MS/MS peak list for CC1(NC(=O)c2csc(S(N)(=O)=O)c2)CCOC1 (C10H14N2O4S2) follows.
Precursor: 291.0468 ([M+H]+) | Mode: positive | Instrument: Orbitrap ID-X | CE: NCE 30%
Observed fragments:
BEGIN PEAKS
43.018;0.220 C2H3O+
57.070;0.069 C4H9+
79.021;0.068
85.064;0.718 C5H9O+
91.054;0.061
92.057;0.046
146.956;0.047 C4H3O2S2+
189.926;0.113
189.962;1.000 C5H4NO3S2+
206.989;0.476 C5H7N2O3S2+
291.047;0.286 C10H15N2O4S2+
END PEAKS
